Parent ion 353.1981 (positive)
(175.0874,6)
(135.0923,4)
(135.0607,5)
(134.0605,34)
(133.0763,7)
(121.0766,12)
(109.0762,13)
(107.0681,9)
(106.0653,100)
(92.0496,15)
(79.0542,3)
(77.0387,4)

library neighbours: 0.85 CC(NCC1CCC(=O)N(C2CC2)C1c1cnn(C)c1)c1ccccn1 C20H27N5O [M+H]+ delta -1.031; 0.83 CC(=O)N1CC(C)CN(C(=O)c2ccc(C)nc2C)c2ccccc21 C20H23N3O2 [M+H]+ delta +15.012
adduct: [M+H]+
formula: C20H24N4O2
fragments: 134.0605 C8H8NO+; 121.0766 C7H9N2+; 109.0762 C6H9N2+; 106.0653 C7H8N+; 92.0496 C6H6N+
diagnostic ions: 77.0387 = phenyl
rdbe: 11
smiles: Cc1cccnc1NC(=O)C1CCCN(Cc2ccc(C(N)=O)cc2)C1
name: 1-[(4-carbamoylphenyl)methyl]-N-(3-methylpyridin-2-yl)piperidine-3-carboxamide
instrument: Bruker timsTOF Pro 2
collision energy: 60 eV
ccs: 186.3
